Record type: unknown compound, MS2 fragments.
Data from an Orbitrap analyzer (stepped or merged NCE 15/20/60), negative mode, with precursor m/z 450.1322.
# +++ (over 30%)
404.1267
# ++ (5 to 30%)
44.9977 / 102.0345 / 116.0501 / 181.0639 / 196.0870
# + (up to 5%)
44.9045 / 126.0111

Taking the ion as [M+HCOO]-, the neutral mass is 450.1322 - 44.9982 = 405.1340 Da.
Taking C22H20ClN5O from the 73 candidates at 5 ppm (-4.1 ppm error, RDBE 15).
Peak-by-peak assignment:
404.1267 C22H19ClN5O-, loss of formic acid from the adduct (CH2O2)
196.0870 C12H10N3-, loss of C11H11ClN2O3
116.0501 C8H6N-, loss of C15H15ClN4O3
102.0345 C7H4N-, loss of C16H17ClN4O3
Fragment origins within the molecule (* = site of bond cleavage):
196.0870 *Cc1cncn1Cc1ccc(C#N)cc1
116.0501 *Cc1ccc(C#N)cc1
102.0345 *c1ccc(C#N)cc1
What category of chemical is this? Piperazines
Our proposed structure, C(c1cncn1Cc1ccc(C#N)cc1)N1CCN(c2cccc(Cl)c2)C(=O)C1, matches the formula C22H20ClN5O.
